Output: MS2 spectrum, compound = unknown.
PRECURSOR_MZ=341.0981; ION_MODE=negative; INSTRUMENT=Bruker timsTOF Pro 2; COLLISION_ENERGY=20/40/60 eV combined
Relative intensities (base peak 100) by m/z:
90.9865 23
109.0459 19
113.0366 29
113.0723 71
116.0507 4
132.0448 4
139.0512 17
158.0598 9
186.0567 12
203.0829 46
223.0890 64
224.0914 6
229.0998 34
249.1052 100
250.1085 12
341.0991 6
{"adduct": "[M-H]-", "formula": "C15H19FN2O4S", "smiles": "CC(NC(=O)Cc1ccccc1F)C(=O)N1CCS(=O)(=O)CC1"}
